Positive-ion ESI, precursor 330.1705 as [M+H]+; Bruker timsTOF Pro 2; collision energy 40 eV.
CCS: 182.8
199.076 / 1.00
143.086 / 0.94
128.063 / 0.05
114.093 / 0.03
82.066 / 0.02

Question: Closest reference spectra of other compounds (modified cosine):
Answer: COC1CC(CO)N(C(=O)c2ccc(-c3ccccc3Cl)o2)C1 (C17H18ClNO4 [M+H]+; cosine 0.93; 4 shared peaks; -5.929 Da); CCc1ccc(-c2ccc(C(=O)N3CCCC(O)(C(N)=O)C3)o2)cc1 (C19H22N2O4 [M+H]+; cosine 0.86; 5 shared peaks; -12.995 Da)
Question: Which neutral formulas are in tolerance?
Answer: C14H26F3NO2S (-1.2 ppm), C19H23NO4 (+1.6 ppm), C11H27N3O6S (+3.5 ppm), C17H28FNS2 (-4.5 ppm); 36 CHNOPSFCl formulas within 10 ppm
Question: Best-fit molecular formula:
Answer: C19H23NO4
Question: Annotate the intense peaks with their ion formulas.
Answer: 199.076 C13H11O2+, 143.086 C11H11+, 128.063 C10H8+
Question: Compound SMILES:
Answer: CCc1ccc(-c2ccc(C(=O)N3CC(OC)CC3CO)o2)cc1
Question: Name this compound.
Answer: [(2S,4R)-1-[5-(4-ethylphenyl)furan-2-carbonyl]-4-methoxypyrrolidin-2-yl]methanol
